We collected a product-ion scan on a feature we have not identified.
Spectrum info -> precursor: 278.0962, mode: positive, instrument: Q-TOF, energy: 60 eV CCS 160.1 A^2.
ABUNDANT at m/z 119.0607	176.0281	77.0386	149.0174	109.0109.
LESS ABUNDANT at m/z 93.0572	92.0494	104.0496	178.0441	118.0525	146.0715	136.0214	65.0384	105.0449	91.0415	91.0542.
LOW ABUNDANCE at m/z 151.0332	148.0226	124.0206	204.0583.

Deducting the [M+H]+ adduct from the precursor gives 278.0962 - 1.0073 = 277.0889 Da.
Only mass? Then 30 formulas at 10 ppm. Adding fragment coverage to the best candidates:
C13H15N3O2S +1.5 ppm, 99%
C10H13F2N3O4 +5.5 ppm, 79%
C13H12FN3O3 +9.6 ppm, 79%
Top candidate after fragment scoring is C13H15N3O2S at +1.5 ppm with RDBE 8.
Taking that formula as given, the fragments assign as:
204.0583 C10H10N3S+, loss of C3H6O2
178.0441 C8H8N3S+, loss of C5H8O2
176.0281 C8H6N3S+, loss of C5H10O2
146.0715 C8H8N3+, loss of C5H8O2S
77.0386 C6H5+, loss of C7H11N3O2S; phenyl
The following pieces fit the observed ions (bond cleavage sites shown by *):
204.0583 *C(C)Sc1ncn(-c2ccccc2)n1
178.0441 *Sc1ncn(-c2ccccc2)n1
176.0281 *Sc1ncn(-c2ccccc2)n1
146.0715 *c1ncn(-c2ccccc2)n1
Result: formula C13H15N3O2S, SMILES CCOC(=O)C(C)Sc1ncn(-c2ccccc2)n1
